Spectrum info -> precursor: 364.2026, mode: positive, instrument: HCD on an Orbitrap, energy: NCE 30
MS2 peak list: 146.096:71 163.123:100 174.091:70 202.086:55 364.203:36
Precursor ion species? [M+H]+. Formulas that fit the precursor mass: C16H30ClF4NO (+0.3 ppm), C15H30F4NO2P (+0.8 ppm), C22H25N3O2 (+1.8 ppm), C12H23F2N9O2 (+2.9 ppm), C21H30ClNO2 (-3.3 ppm); 22 CHNOPSFCl formulas within 5 ppm. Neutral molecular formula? C22H25N3O2. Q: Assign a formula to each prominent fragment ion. 174.091 C11H12NO+; 163.123 C10H15N2+; 146.096 C10H12N+. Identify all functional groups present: amide, benzene ring, pyridine, indole. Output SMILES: CCOc1cccc2[nH]cc(CC(=O)NCC3(c4ccccn4)CCC3)c12. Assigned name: 2-(4-ethoxy-1H-indol-3-yl)-N-{[1-(pyridin-2-yl)cyclobutyl]methyl}acetamide.
